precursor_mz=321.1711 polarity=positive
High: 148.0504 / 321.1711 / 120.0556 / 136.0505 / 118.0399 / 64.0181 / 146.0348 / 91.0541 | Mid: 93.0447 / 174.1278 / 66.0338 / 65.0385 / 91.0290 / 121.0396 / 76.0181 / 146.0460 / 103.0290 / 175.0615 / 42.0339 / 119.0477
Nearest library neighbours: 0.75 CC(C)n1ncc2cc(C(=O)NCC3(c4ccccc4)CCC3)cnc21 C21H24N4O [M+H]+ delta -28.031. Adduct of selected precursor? [M+H]+. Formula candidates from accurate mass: C19H20N4O (+0.4 ppm), C11H21F5N4O (+0.8 ppm), C15H25FO6 (+1.0 ppm), C11H24N6O3S (+2.4 ppm), C14H20F4N4 (+4.4 ppm); 14 CHNOPSFCl formulas within 5 ppm. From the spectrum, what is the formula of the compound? C19H20N4O. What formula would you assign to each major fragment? 148.0504 C7H6N3O+; 120.0556 C6H6N3+; 118.0399 C6H4N3+. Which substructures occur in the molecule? amide; benzene ring; pyridine; piperidine; imidazole. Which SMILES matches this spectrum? C1CN(C(=O)c2cnc3nc[nH]c3c2)CC(C)C1c1ccccc1. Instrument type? Orbitrap ID-X, MSn scans merged into one pseudo-MS2. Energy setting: merged NCE 20/40/45/60.
